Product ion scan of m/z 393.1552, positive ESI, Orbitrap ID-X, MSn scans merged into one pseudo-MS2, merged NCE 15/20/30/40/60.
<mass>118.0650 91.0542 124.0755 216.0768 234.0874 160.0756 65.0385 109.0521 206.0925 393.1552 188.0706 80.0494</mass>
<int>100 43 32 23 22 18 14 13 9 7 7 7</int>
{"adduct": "[M+H]+", "neutral_mass": "392.1485", "precursor_ion": "C21H21N4O4+", "fragments": "234.0874 C11H12N3O3+; 216.0768 C11H10N3O2+; 124.0755 C7H10NO+; 118.0650 C8H8N+; 91.0542 C7H7+", "diagnostic_ions": "91.0542 = benzyl/tropylium", "formula": "C21H20N4O4", "rdbe": "14", "groups": "amide, methoxy, benzene ring", "smiles": "C(C)(=O)N1c2ccccc2CC1c1nc(CC(=O)Nc2ccccc2OC)no1"}
